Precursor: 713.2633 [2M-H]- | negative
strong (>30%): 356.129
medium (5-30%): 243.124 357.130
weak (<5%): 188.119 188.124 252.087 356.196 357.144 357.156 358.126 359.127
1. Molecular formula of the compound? C18H20ClN5O
2. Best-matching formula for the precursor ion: C36H39Cl2N10O2-
3. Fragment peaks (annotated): 356.129 C18H19ClN5O-, 243.124 C13H15N4O-
4. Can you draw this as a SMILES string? O=C(c1ccncc1Cl)N1CC(c2nc(C3CC3)n[nH]2)C(C2CC2)C1
5. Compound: 3-chloro-4-[(3R,4R)-3-cyclopropyl-4-(3-cyclopropyl-1H-1,2,4-triazol-5-yl)pyrrolidine-1-carbonyl]pyridine
6. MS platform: Bruker timsTOF Pro 2
7. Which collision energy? 60 eV
8. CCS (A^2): 262.0
